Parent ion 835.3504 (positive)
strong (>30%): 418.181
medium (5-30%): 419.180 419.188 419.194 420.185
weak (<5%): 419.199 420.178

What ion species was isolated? [2M+H]+
Neutral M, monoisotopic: 417.1722
Suggest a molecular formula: C21H27N3O4S
Elemental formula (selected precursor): C42H55N6O8S2+
Unsaturation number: 10
Instrument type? Bruker timsTOF Pro 2
Collision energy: 40 eV
CCS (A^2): 284.0
